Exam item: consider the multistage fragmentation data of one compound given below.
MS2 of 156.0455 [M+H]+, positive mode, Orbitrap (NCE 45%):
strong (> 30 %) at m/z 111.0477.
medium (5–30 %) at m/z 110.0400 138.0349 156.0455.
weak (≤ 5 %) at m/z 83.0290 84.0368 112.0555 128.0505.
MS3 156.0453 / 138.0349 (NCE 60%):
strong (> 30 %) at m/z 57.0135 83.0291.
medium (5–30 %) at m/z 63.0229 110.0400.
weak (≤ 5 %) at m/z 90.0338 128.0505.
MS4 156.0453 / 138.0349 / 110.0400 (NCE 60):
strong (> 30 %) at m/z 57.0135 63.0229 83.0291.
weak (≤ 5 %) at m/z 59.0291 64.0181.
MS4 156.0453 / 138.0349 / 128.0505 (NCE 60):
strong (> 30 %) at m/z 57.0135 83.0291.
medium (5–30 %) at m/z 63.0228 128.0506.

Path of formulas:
C7H7FNO2+, minus H2O gives C7H5FNO+, minus CO gives C6H5FN+
{"formula": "C7H6FNO2", "smiles": "O=C(O)Cc1cncc(F)c1"}
